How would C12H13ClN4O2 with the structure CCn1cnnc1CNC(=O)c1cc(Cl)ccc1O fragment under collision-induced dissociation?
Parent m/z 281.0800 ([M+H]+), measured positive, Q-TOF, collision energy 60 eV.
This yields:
154.990 (35) / 126.996 (32) / 110.072 (33) / 99.000 (100) / 98.072 (73) / 82.041 (9) / 72.984 (33) / 70.040 (93)
Ion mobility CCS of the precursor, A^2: 165.2
